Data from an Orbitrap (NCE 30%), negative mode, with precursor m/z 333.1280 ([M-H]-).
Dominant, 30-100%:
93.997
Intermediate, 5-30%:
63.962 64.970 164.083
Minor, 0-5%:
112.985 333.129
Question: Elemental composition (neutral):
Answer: C17H22N2O3S
Question: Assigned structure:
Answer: CNS(=O)(=O)C1CCN(C(=O)c2ccc3c(c2)CCC=C3)CC1
